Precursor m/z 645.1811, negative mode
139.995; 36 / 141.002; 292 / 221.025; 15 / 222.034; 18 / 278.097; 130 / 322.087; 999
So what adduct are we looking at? [2M-H]-. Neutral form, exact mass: 323.0940. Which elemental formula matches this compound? C14H17N3O4S. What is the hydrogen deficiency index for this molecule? 8. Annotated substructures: carboxylic acid; sulfonamide; benzene ring; pyrazole. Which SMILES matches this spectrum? CC(C)(C)n1cc(NS(=O)(=O)c2ccc(C(=O)O)cc2)cn1. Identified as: 4-[(1-tert-butyl-1H-pyrazol-4-yl)sulfamoyl]benzoic acid. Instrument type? Bruker timsTOF Pro 2. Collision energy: 20/40/60 eV combined. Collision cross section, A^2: 238.9.
